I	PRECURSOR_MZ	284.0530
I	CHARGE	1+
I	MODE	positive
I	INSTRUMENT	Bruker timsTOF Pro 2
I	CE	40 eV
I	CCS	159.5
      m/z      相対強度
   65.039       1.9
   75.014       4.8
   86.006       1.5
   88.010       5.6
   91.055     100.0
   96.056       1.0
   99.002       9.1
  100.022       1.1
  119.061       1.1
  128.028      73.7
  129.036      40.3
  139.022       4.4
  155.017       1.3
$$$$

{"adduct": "[M+H]+", "neutral_mass": "283.0449", "precursor_ion": "C11H14N3O2S2+", "fragments": "129.036 C6H9OS+, 128.028 C4H6N3S+, 91.055 C7H7+", "formula": "C11H13N3O2S2", "rdbe": "7", "groups": "aniline nitrogen, sulfonamide, benzene ring", "smiles": "Cc1ccc(S(=O)(=O)N(C)c2nnc(C)s2)cc1"}
